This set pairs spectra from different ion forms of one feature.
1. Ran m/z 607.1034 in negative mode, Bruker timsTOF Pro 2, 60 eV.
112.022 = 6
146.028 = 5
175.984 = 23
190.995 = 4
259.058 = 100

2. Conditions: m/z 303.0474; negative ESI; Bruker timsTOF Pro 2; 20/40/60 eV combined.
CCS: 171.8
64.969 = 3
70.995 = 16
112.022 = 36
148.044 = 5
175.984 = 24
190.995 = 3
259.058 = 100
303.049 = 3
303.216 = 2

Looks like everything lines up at 304.0553 from 607.1034 as [2M-H]-, 304.0547 from 303.0474 as [M-H]- neutral.
State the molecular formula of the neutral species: C11H16N2O4S2. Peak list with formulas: from the [2M-H]- precursor, 259.058 C10H15N2O2S2-, 190.995 C5H7N2O2S2-, 175.984 C5H6NO2S2-, 146.028 C5H8NO2S-, 112.022 C5H6NS-. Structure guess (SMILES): O=S(=O)(c1sc(C)nc1C)N1CC(C)C(C(=O)O)C1.
